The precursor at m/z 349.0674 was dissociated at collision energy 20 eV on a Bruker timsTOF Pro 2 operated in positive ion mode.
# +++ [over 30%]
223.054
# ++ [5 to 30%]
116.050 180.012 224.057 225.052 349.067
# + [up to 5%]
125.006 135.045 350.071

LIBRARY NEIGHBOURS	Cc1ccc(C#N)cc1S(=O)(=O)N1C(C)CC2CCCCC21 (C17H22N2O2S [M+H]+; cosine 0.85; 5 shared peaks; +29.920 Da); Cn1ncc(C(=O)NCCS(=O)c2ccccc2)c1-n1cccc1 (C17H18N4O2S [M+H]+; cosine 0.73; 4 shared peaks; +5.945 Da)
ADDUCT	[M+H]+
CANDIDATE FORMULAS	C16H16N2O3S2 (-0.3 ppm), C12H17Cl2F3N2O2 (-5.2 ppm), C19H10ClFN4 (+6.7 ppm), C11H20Cl2FN2O3P (+8.2 ppm); 126 CHNOPSFCl formulas within 10 ppm
FORMULA	C16H16N2O3S2
PRECURSOR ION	C16H17N2O3S2+
GROUPS	nitrile; sulfonamide; benzene ring
SMILES	Cc1cc(C#N)ccc1S(=O)(=O)NCCS(=O)c1ccccc1
